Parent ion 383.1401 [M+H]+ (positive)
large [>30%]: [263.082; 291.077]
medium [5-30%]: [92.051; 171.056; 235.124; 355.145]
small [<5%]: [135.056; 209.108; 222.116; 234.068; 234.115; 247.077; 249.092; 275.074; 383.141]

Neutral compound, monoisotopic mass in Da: 382.1317. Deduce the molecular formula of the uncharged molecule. C24H18N2O3. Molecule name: 1-(4-methylphenyl)-2-(5-methylpyridin-2-yl)-1H,2H,3H,9H-chromeno[2,3-c]pyrrole-3,9-dione. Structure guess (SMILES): c1(C2c3c(oc4ccccc4c3=O)C(=O)N2c2ccc(C)cn2)ccc(C)cc1. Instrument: Bruker timsTOF Pro 2. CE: 40 eV. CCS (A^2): 192.6.
